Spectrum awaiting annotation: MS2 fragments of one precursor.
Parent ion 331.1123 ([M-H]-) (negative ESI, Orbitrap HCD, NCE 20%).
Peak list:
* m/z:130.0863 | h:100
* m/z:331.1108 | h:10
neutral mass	332.1195
formula	C17H20N2O3S
groups	carboxylic acid, amide, benzene ring, thiazole
smiles	CC(C)CC(NC(=O)Cc1csc(-c2ccccc2)n1)C(=O)O
